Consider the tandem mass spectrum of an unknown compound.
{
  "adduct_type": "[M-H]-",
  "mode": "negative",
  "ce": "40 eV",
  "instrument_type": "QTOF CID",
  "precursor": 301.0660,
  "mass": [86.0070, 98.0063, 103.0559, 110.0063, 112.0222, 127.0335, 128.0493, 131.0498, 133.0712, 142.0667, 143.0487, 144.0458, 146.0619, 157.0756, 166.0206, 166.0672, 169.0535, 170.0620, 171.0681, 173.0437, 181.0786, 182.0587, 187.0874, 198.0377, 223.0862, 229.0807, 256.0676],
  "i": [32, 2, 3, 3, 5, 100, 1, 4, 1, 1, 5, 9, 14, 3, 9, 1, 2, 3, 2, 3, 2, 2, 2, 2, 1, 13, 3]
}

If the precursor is [M-H]-, then M = 301.0660 + 1.0073 = 302.0733 Da.
59 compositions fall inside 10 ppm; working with C15H14N2O3S (+2.5 ppm; RDBE 10).
With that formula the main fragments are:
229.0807 C13H13N2S-, loss of C2O3
146.0619 C9H8NO-, loss of C6H5NO2S
144.0458 C9H6NO-, loss of C6H7NO2S
127.0335 C5H7N2S-, loss of C10H6O3
86.0070 C3H4NS-, loss of C12H9NO3
Substructures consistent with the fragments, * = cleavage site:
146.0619 *NC(=O)C1Cc2ccccc21
144.0458 *NC(=O)C1Cc2ccccc21
127.0335 *NCCc1nc(*)cs1
86.0070 *c1csc(*)n1
Match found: C15H14N2O3S / O=C(O)c1csc(CCNC(=O)C2Cc3ccccc32)n1
